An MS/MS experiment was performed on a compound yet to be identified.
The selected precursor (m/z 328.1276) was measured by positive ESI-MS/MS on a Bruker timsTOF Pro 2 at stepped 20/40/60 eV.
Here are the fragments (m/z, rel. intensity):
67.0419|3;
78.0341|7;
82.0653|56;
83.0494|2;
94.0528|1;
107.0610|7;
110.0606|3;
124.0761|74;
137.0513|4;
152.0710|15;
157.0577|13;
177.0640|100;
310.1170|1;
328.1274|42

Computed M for [M+H]+: 328.1276 - 1.0073 = 327.1203
Elemental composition C15H16F3N3O2 (+2.6 ppm, RDBE 8), picked from 52 formulas within 10 ppm.
Annotated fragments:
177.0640 C7H8F3N2+, loss of C8H9NO2
157.0577 C7H7F2N2+, loss of C8H10FNO2
152.0710 C8H10NO2+, loss of C7H7F3N2
137.0513 C7H6FN2+, loss of C8H11F2NO2
124.0761 C7H10NO+, loss of C8H7F3N2O
82.0653 C5H8N+, loss of C10H9F3N2O2
78.0341 C5H4N+, loss of C10H13F3N2O2
Assign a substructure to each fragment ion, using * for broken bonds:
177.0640 *N(CC(F)(F)F)c1ccccn1
152.0710 *C(=O)C(C)c1c(C)noc1C
124.0761 *C(C)c1c(C)noc1C
78.0341 *c1ccccn1
Note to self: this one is Cc1noc(C)c1C(C)C(=O)N(CC(F)(F)F)c1ccccn1, C15H16F3N3O2.
The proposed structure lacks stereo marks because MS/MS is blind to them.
